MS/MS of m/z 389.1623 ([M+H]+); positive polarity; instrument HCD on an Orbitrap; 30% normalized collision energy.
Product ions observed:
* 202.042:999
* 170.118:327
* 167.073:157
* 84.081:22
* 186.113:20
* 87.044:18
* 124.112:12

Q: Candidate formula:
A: C21H25ClN2O3
Q: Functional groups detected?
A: carboxylic acid; tertiary amine; benzene ring; pyridine; piperidine; aryl chloride
Q: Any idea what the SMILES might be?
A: C1(OC(c2ccc(Cl)cc2)c2ccccn2)CCN(CCCC(=O)O)CC1
Q: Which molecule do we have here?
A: Bepotastine
